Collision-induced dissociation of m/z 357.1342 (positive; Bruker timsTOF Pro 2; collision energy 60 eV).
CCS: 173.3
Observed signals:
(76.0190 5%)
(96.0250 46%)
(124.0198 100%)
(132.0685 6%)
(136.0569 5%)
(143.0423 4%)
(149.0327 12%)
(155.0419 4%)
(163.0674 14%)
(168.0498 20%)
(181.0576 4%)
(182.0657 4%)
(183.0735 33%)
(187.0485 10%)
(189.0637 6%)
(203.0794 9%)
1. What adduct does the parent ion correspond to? [M+H]+
2. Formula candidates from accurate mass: C16H17ClN8 (+1.3 ppm), C16H16F4N4O (+2.5 ppm), C17H24O6S (-6.8 ppm); 84 CHNOPSFCl formulas within 10 ppm
3. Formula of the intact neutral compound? C16H16F4N4O
4. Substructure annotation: amide, pyridine, imidazole, trifluoromethyl, aryl fluoride
5. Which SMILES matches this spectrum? CN(CC1CCc2nc(C(F)(F)F)cn2C1)C(=O)c1ccncc1F
